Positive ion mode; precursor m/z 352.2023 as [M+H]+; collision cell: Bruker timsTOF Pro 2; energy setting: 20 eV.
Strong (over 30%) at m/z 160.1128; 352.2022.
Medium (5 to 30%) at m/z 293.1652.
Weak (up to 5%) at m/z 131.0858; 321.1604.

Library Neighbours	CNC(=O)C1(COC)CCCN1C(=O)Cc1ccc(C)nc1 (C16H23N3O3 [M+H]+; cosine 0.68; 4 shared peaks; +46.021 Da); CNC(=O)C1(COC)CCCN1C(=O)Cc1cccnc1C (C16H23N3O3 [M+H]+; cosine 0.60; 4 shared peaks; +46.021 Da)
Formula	C21H25N3O2
Precursor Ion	C21H26N3O2+
Smiles	CNC(=O)C(NC(=O)CN1CCC(c2ccccc2)C1)c1ccccc1
